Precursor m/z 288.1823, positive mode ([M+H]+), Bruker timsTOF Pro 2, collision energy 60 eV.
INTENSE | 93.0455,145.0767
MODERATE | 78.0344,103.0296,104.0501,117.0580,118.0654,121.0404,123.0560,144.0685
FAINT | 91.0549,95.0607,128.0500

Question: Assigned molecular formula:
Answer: C15H21N5O
Question: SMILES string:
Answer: CC(C)Nc1ncccc1C(=O)N(C)CCn1cccn1
Question: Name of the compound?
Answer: N-methyl-2-[(propan-2-yl)amino]-N-[2-(1H-pyrazol-1-yl)ethyl]pyridine-3-carboxamide
